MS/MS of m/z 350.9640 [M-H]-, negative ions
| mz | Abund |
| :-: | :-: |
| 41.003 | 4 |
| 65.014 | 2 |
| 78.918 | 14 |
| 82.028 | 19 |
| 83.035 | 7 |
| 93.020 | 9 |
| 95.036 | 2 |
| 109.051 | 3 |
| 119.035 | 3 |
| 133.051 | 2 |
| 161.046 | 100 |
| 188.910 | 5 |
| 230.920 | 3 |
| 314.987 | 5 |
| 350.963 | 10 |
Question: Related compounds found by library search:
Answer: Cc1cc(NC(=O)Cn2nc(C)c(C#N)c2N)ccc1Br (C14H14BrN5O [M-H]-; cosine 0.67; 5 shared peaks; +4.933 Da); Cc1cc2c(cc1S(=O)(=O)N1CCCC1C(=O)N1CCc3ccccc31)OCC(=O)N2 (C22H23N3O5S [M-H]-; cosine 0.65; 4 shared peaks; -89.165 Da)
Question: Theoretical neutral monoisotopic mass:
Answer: 351.9727
Question: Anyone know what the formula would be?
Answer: C13H10BrClN4O
Question: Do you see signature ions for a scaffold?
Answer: 78.918 = bromide
Question: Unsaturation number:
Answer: 10
Question: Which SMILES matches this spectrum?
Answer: c1cc(-c2ccc(Br)cc2Cl)oc1CNc1ncn[nH]1
Question: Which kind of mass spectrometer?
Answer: Orbitrap ID-X
Question: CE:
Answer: merged NCE 20/30/60
